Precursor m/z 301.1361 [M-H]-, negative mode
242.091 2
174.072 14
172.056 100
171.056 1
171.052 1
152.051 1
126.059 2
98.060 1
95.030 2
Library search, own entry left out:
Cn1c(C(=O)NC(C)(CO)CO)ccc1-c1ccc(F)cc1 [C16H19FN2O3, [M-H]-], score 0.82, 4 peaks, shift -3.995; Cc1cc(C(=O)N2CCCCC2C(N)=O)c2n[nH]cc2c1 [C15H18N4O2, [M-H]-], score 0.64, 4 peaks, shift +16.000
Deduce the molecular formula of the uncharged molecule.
C17H19FN2O2
Which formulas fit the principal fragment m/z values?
174.072 C11H9FN-; 172.056 C11H7FN-
DBE:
9
Structural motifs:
amide; alcohol; benzene ring; aryl fluoride
Annotated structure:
Cn1c(C(=O)NCC2(CO)CC2)ccc1-c1ccc(F)cc1
Instrument:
Bruker timsTOF Pro 2
Energy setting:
40 eV
Collision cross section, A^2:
178.2
